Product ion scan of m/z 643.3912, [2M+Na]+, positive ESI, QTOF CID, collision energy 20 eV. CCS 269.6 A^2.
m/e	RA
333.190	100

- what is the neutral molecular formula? C15H26N4O3
